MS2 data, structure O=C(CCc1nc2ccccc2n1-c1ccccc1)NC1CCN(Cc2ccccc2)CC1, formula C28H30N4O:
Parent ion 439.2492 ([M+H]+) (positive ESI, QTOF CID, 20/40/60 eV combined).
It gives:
439.251 83 C28H31N4O+
249.103 100 C16H13N2O+
221.108 8 C15H13N2+
207.093 35 C14H11N2+
206.085 6 C14H10N2+
174.129 7 C12H16N+
91.055 14 C7H7+
